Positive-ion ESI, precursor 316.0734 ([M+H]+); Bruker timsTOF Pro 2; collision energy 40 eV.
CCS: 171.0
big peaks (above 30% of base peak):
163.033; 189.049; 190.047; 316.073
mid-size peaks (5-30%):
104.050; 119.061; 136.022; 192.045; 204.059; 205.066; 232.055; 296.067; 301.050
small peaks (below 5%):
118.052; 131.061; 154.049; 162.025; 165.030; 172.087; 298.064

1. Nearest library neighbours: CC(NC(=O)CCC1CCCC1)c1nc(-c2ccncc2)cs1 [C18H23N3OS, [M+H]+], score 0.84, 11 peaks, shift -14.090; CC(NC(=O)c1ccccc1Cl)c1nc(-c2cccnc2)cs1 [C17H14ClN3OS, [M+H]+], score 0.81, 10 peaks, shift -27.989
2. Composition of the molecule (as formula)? C13H12F3N3OS
3. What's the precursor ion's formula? C13H13F3N3OS+
4. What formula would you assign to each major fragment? 301.050 C12H10F3N3OS+, 296.067 C13H12F2N3OS+, 232.055 C11H10N3OS+, 204.059 C10H10N3S+
5. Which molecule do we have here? 3,3,3-trifluoro-N-{1-[4-(pyridin-4-yl)-1,3-thiazol-2-yl]ethyl}propanamide
6. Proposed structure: CC(NC(=O)CC(F)(F)F)c1nc(-c2ccncc2)cs1
